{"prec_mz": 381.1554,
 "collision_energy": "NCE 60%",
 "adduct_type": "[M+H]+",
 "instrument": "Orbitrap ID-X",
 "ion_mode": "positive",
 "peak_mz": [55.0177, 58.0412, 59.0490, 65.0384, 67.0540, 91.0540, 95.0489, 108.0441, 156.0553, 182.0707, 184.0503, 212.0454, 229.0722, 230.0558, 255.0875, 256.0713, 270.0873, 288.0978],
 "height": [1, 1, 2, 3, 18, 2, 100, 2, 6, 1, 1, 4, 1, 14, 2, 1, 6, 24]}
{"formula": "C20H20N4O4", "rdbe": "13", "groups": "amide; methoxy; benzene ring; furan; pyrazole", "smiles": "COCCn1c(=O)c2cc(C(=O)NC(C)c3ccco3)nn2c2ccccc21", "name": "N-[1-(FURAN-2-YL)ETHYL]-5-(2-METHOXYETHYL)-4-OXO-4H,5H-PYRAZOLO[1,5-A]QUINOXALINE-2-CARBOXAMIDE"}
